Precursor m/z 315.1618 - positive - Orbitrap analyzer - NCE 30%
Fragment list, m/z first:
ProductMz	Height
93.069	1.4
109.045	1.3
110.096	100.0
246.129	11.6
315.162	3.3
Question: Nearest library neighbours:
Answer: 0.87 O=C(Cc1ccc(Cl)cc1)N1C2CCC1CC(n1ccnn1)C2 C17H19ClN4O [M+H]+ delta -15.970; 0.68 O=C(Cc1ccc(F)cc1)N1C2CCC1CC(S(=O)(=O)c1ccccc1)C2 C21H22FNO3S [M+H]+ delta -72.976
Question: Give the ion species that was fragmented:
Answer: [M+H]+
Question: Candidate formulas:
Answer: C17H19FN4O (+0.7 ppm), C10H27N4O3PS (+1.2 ppm), C13H24F2O6 (+1.4 ppm), C9H26N6O2S2 (-4.3 ppm), C15H24FN2O2P (-4.5 ppm); 15 CHNOPSFCl formulas within 5 ppm
Question: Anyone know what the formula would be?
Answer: C17H19FN4O
Question: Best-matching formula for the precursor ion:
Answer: C17H20FN4O+
Question: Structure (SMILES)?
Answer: O=C(Cc1ccc(F)cc1)N1C2CCC1CC(n1cncn1)C2
